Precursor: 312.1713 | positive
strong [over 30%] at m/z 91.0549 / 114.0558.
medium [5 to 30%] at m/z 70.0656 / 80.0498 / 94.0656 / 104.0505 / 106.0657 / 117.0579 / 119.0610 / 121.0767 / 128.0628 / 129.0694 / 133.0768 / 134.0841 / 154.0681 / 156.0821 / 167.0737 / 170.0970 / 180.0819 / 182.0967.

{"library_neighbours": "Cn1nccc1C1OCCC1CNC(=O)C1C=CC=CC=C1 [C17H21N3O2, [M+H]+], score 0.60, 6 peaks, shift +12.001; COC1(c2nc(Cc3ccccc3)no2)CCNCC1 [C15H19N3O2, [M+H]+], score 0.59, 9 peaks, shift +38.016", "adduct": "[M+H]+", "formula": "C18H21N3O2", "fragments": "167.0737 C12H9N+; 134.0841 C8H10N2+; 133.0768 C8H9N2+; 121.0767 C7H9N2+; 119.0610 C7H7N2+; 114.0558 C5H8NO2+; 94.0656 C6H8N+; 91.0549 C7H7+", "diagnostic_ions": "91.0549 = benzyl/tropylium", "groups": "tertiary amine, carbamate, benzene ring", "smiles": "O=C1OCCN1CCN1CCn2cccc2C1c1ccccc1", "instrument": "Bruker timsTOF Pro 2", "collision_energy": "60 eV", "ccs": "168.2"}
